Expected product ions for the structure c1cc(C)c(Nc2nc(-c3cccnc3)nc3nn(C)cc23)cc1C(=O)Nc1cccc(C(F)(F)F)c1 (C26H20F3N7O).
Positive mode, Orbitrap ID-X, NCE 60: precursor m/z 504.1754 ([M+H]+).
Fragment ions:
183.0791 / 44, 184.0870 / 15, 210.0775 / 27 (C11H8N5+), 211.0979 / 15, 212.0933 / 4 (C11H10N5+), 225.1011 / 17, 288.1249 / 7, 299.1066 / 4, 300.1125 / 10, 315.1357 / 100, 317.1514 / 8, 343.1305 / 7
